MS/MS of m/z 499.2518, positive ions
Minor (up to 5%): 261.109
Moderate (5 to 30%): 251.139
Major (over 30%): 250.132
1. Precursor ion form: [2M+H]+
2. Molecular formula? C11H15N5O2
3. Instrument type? Bruker timsTOF Pro 2
4. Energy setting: 20 eV
